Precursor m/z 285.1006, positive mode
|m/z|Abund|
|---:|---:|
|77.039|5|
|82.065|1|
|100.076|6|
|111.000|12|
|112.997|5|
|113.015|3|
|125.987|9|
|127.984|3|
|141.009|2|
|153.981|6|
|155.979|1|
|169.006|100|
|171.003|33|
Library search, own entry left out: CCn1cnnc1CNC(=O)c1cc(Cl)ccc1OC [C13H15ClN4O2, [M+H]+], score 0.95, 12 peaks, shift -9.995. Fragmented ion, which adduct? [M+H]+. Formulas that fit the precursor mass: C12H9FN8 (-0.3 ppm), C8H14F2N4O5 (+0.3 ppm), C13H17ClN2O3 (+1.9 ppm); 31 CHNOPSFCl formulas within 10 ppm. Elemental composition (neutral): C13H17ClN2O3. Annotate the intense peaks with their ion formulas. 169.006 C8H6ClO2+; 153.981 C7H3ClO2+; 125.987 C6H3ClO+; 111.000 C6H4Cl+; 100.076 C5H10NO+; 77.039 C6H5+. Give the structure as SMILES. COc1ccc(Cl)cc1C(=O)NCC1CNCCO1. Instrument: Bruker timsTOF Pro 2. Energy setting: 40 eV. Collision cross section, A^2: 168.1.
